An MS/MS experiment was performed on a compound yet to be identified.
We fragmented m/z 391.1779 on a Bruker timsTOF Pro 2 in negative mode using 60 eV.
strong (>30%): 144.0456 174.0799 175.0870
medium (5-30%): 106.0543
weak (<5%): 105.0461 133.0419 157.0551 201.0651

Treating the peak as [M-H]- leaves a neutral of 391.1779 + 1.0073 = 392.1852 Da.
For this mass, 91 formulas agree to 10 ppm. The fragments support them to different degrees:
C22H24N4O3 +0.9 ppm, 99%
C15H24N10OS -0.9 ppm, 100%
C19H25FN4O4 -2.1 ppm, 100%
C17H25ClN8O +3.0 ppm, 100%
C16H25N8O2P +3.5 ppm, 100%
Coverage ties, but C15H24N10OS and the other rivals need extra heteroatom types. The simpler C22H24N4O3 is right (+0.9 ppm; RDBE 13).
Can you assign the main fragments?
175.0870 C10H11N2O-, loss of C12H12N2O2
174.0799 C10H10N2O-, loss of C12H13N2O2
144.0456 C9H6NO-, loss of C13H17N3O2
106.0543 C6H6N2-, loss of C16H17N2O3
Give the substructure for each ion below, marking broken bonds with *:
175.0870 *Nc1ccc(NC(=O)C2CC2)cc1
174.0799 *Nc1ccc(NC(=O)C2CC2)cc1
144.0456 *c1c[nH]c2ccc(OC)cc12
106.0543 *Nc1ccc(N*)cc1
Formula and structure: C22H24N4O3; c12cc(OC)ccc1[nH]cc2CCNC(=O)Nc1ccc(NC(=O)C2CC2)cc1
